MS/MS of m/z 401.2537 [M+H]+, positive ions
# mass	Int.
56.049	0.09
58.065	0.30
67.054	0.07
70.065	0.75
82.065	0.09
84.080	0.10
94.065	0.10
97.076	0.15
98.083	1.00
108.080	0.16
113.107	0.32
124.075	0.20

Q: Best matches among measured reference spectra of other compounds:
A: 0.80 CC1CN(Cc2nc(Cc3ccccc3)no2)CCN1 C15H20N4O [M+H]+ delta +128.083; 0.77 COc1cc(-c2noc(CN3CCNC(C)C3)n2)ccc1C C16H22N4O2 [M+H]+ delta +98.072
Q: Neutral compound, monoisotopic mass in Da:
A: 400.2474
Q: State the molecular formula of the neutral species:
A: C22H32N4O3
Q: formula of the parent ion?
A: C22H33N4O3+
Q: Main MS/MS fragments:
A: 113.107 C6H13N2+, 98.083 C5H10N2+, 70.065 C4H8N+
Q: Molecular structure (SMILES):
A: CN1CCN(CC#CCOC2CCN(C(=O)c3noc4c3CCCC4)CC2)CC1
Q: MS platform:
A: Orbitrap ID-X
Q: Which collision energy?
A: 60% (normalized)
